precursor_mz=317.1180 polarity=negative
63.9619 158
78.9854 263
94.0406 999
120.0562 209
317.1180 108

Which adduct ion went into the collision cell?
[M-H]-
Candidate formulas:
C9H18F4N6S (+0.9 ppm), C16H19ClN4O (+1.7 ppm), C15H24Cl2N2O (-4.1 ppm); 27 CHNOPSFCl formulas within 5 ppm
Assigned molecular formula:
C16H19ClN4O
Present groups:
amide; benzene ring; aryl chloride
What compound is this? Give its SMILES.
CC(c1ccc(Cl)cc1)N(C)C(=O)C1CCc2n[nH]nc2C1
Which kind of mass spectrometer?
Orbitrap ID-X
CE:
45% (normalized)
